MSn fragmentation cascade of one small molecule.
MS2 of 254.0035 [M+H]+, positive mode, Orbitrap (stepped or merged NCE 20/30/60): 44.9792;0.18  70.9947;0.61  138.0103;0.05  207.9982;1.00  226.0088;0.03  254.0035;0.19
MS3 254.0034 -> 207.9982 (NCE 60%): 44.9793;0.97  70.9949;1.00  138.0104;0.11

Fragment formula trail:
C11H9ClNO2S+ -(CH2O2)-> C10H7ClNS+
formula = C11H8ClNO2S
smiles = O=C(O)Cc1csc(-c2cccc(Cl)c2)n1
